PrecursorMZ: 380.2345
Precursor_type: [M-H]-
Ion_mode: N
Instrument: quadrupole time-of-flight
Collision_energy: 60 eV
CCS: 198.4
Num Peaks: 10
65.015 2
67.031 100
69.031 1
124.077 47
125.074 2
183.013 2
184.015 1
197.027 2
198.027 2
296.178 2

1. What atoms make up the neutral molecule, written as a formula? C23H31N3O2
2. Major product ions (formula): 67.031 C3H3N2-
3. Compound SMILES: C1(CNC(=O)c2ccnn2C2CCOCC2)(Cc2ccccc2)CCCCC1
4. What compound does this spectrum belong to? N-[(1-benzylcyclohexyl)methyl]-1-(oxan-4-yl)-1H-pyrazole-5-carboxamide
